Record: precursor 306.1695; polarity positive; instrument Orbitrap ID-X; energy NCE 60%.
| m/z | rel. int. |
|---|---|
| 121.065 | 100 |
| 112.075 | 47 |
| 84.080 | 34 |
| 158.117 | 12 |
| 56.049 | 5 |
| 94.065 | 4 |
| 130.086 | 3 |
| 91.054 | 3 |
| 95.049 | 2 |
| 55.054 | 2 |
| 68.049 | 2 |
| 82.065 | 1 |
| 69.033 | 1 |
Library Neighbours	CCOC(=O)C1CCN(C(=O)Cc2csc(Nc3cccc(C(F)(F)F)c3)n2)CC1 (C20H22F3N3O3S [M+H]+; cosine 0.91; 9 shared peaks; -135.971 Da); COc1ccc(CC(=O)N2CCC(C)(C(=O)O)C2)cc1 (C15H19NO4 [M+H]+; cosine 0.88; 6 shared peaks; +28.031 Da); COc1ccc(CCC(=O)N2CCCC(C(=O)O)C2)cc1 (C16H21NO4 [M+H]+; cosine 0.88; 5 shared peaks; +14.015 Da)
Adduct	[M+H]+
Neutral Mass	305.1627
Candidate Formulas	C12H24ClN5O2 (+1.2 ppm), C17H23NO4 (-1.6 ppm), C10H23N7O2S (-3.8 ppm), C8H22F3N7S (+4.2 ppm); 9 CHNOPSFCl formulas within 5 ppm
Formula	C17H23NO4
Diagnostic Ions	121.065 = methoxybenzyl; 91.054 = benzyl/tropylium; 84.080 = tetrahydropyridinium (piperidine type)
Smiles	CCOC(=O)C1CCN(C(=O)Cc2ccc(OC)cc2)CC1
